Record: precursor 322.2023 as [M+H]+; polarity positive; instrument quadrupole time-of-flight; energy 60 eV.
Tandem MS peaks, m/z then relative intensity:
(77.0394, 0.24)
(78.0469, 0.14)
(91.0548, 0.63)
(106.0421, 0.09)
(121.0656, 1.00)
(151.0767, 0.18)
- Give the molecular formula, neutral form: C18H27NO4
- Tentative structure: CCN(Cc1ccc(OC)cc1OC)C(=O)C1CCCOC1C
- So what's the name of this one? N-[(2,4-dimethoxyphenyl)methyl]-N-ethyl-2-methyloxane-3-carboxamide
